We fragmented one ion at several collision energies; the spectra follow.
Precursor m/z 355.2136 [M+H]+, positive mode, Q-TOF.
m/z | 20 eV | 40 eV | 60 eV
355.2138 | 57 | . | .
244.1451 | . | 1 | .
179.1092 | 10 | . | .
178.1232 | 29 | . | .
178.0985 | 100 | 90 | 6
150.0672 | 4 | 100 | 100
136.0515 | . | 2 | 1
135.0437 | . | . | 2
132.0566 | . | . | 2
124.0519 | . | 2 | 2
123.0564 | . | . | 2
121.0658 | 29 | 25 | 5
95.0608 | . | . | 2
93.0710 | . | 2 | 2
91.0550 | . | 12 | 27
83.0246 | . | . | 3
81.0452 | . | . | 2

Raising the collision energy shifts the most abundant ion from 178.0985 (C9H12N3O+) to 150.0672 (C7H8N3O+).
Fragments	178.1232 C11H16NO+; 178.0985 C9H12N3O+; 150.0672 C7H8N3O+; 121.0658 C8H9O+; 91.0550 C7H7+
Formula	C20H26N4O2
Smiles	COc1ccccc1CN(C(=O)Nc1cc(C2CCC2)nn1C)C1CC1
